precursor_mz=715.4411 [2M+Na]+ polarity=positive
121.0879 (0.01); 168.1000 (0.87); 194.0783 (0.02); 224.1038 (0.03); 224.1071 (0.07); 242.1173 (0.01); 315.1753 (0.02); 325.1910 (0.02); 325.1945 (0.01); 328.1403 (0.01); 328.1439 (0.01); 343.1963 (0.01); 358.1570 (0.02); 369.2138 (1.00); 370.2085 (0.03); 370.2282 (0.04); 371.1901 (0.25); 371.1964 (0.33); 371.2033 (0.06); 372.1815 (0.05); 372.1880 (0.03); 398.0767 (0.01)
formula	C20H30N2O3
smiles	CN(CC1(O)CCOCC1)C(=O)NCC1(C)CCCc2ccccc21
instrument	Bruker timsTOF Pro 2
collision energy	60 eV
ccs	262.9
